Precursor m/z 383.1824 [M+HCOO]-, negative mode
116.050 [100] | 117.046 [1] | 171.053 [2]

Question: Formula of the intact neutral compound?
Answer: C18H22N6O
Question: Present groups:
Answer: nitrile; urea; benzene ring; piperidine
Question: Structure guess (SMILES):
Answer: C1CC(Cn2ccnn2)CN(C(=O)NCCc2cccc(C#N)c2)C1
Question: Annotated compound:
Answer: N-[2-(3-cyanophenyl)ethyl]-3-[(1H-1,2,3-triazol-1-yl)methyl]piperidine-1-carboxamide
Question: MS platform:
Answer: Bruker timsTOF Pro 2
Question: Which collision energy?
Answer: 60 eV
Question: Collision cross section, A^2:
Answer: 189.8
